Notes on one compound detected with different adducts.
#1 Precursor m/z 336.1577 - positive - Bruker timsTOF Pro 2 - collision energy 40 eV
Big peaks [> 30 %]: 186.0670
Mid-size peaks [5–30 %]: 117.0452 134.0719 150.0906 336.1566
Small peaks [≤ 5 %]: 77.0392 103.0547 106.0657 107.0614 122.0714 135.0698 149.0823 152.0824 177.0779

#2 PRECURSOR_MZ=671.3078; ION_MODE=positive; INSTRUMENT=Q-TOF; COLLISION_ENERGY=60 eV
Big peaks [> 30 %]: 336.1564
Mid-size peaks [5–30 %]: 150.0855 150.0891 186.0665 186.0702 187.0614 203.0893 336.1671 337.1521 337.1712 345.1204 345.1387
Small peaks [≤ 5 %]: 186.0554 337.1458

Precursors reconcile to 335.1504 from 336.1577 as [M+H]+; 335.1503 from 671.3078 as [2M+H]+.
Question: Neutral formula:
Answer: C17H17N7O
Question: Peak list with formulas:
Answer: from the [2M+H]+ precursor, 336.1564 C17H18N7O+, 187.0614 C9H7N4O+, 186.0665 C10H8N3O+
Question: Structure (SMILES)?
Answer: Cc1nn(-c2ccccc2)nc1C(=O)N1CCc2nnc(N)cc2C1
Question: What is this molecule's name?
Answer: 6-(5-methyl-2-phenyl-2H-1,2,3-triazole-4-carbonyl)-5H,6H,7H,8H-pyrido[4,3-c]pyridazin-3-amine
